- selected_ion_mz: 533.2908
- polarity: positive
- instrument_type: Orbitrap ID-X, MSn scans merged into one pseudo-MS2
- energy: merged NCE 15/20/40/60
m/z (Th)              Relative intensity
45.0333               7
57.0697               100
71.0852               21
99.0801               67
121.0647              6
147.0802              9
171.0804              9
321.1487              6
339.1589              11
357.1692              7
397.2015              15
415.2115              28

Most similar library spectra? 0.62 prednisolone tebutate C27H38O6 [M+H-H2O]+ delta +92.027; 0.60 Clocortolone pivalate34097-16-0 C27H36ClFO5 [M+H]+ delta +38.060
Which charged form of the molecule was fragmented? [M+H]+
Which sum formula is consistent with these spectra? C30H41FO7
What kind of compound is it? Lipids and lipid-like molecules > Steroids and steroid derivatives > Pregnane steroids
Does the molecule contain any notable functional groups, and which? ester; ketone; alcohol; steroid-type tetracycle
Compound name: Triamcinolone hexacetonide
Candidate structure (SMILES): CC(C)(C)CC(=O)OCC(=O)C12OC(C)(C)OC1CC1C3CCC4=CC(=O)C=CC4(C)C3(F)C(O)CC12C
